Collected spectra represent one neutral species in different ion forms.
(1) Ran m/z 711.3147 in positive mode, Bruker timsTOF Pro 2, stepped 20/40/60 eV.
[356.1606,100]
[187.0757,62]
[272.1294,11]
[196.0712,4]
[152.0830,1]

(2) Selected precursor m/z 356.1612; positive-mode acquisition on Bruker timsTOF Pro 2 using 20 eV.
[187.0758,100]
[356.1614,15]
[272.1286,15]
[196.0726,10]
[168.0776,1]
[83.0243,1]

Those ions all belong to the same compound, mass 355.1537 from 711.3147 as [2M+H]+, 355.1539 from 356.1612 as [M+H]+.
Which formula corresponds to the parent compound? C19H21N3O4. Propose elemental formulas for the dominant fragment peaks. from the [2M+H]+ precursor, 356.1606 C19H22N3O4+; 272.1294 C16H18NO3+; 196.0712 C8H10N3O3+; 187.0757 C12H11O2+. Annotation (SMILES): Cc1noc(C2CC(O)CN2C(=O)c2oc3c(C)ccc(C)c3c2C)n1.
